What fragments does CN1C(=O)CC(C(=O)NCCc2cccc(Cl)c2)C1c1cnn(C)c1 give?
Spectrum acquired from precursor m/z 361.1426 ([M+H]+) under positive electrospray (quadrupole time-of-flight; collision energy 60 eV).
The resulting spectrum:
77.0390	16
80.0499	26
83.0609	8
92.0500	10
93.0453	13
93.0573	13
94.0653	38
95.0605	14
98.0603	21
103.0546	53
105.0455	15
106.0524	8
107.0610	11
119.0607	45
121.0763	100
124.0871	71
135.0551	18
139.0312	33
147.0556	31
149.0714	10
